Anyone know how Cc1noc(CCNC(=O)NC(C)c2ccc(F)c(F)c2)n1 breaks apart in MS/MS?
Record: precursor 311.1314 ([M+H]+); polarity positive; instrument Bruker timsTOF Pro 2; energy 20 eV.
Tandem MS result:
<peaks>
x=99.0558 y=35 = C4H7N2O+
x=111.0560 y=5
x=128.0824 y=65 = C5H10N3O+
x=141.0515 y=92 = C8H7F2+
x=154.0618 y=100 = C6H8N3O2+
x=171.0882 y=28 = C6H11N4O2+
</peaks>
Ion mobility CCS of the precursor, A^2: 169.5
